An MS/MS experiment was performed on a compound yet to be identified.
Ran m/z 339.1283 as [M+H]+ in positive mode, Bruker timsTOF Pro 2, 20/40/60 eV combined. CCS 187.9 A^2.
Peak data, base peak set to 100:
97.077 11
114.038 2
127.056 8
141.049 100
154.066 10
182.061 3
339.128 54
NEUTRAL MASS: 338.1201
FRAGMENTS: 154.066 C11H8N+; 141.049 C6H9N2S+
FORMULA: C18H18N4OS
RDBE: 12
GROUPS: amide, aniline nitrogen, benzene ring, pyridine, thiazole
SMILES: CN(C)c1nc(CNC(=O)c2cncc(-c3ccccc3)c2)cs1
